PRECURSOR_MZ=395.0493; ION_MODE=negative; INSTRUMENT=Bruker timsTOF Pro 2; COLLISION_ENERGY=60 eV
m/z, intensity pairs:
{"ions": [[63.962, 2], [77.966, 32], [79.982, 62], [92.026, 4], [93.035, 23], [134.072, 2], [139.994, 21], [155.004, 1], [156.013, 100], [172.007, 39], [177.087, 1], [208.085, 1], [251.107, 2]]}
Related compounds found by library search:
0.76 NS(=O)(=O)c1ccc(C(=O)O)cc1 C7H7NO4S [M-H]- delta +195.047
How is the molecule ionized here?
[M-H]-
Chemical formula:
C15H16N4O5S2
Which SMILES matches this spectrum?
Cc1ccc(-c2n[nH]c(NS(=O)(=O)c3ccc(S(N)(=O)=O)cc3)c2C)o1
